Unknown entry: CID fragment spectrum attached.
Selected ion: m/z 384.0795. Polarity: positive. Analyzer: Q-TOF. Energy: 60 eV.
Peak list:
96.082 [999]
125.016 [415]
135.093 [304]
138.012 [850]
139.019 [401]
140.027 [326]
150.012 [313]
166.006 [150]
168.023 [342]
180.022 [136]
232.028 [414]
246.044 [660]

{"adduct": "[M+H]+", "formula": "C16H18ClN3O4S", "smiles": "CC1CCCc2nc(S(=O)(=O)N(C)c3cc(Cl)ccc3C(=O)O)cn21"}
